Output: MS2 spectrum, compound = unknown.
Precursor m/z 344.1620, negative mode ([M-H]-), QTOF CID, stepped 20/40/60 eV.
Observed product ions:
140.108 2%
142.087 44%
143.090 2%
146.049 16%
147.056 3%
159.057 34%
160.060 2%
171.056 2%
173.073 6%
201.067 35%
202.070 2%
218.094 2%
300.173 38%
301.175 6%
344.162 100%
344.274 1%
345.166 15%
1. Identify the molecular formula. C18H23N3O4
2. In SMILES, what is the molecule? CC1CC(C(=O)O)CN(C(=O)CCCc2ccc3[nH]c(=O)[nH]c3c2)C1
